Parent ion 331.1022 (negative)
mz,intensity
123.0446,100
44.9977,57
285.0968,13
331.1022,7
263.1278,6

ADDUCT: [M+HCOO]-
NEUTRAL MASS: 286.1053
FORMULA: C13H18O7
NEUTRAL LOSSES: CH2O2 (formic acid from the adduct) to 285.0968
CLASS: Organic oxygen compounds > Organooxygen compounds > Carbohydrates and carbohydrate conjugates
SMILES: OCc1ccccc1OC1OC(CO)C(O)C(O)C1O
NAME: salicin
MAIN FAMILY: Salicaceae
INSTRUMENT: Orbitrap ID-X
COLLISION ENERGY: NCE 15%
